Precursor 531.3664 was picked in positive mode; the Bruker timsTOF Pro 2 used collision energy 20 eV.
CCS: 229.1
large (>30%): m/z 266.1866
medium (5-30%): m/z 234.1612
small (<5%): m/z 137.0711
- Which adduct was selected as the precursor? [2M+H]+
- State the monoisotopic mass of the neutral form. 265.1790
- Chemical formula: C14H23N3O2
- What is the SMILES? CCc1nn(C)cc1C(=O)N1CCC(C)(OC)CC1
